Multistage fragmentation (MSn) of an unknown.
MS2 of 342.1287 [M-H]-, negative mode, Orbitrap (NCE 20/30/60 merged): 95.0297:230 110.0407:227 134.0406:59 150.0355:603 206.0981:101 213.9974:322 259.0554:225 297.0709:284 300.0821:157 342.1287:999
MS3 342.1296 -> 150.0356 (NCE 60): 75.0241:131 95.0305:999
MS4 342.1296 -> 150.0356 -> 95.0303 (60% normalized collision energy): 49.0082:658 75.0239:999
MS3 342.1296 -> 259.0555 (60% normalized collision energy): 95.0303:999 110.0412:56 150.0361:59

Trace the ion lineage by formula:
C15H21FN3O3S- -(C7H16N2O2S)-> C8H5FNO- -(C2HNO)-> C6H4F-
C15H21FN3O3S- -(C5H9N)-> C10H12FN2O3S-
FORMULA: C15H22FN3O3S
SMILES: CC1CC(NS(=O)(=O)c2cc(F)ccc2NCC(=O)N(C)C)C1
